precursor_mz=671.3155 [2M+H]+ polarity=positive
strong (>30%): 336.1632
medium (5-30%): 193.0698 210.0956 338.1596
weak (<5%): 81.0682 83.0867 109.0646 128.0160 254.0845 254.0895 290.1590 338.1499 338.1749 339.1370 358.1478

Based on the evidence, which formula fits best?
C18H25NO3S
SMILES:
c1c(C(=O)NC2CCC(C(=O)O)CC2)csc1C1CCCCC1
Instrument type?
Bruker timsTOF Pro 2
Which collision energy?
stepped 20/40/60 eV
CCS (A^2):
280.0
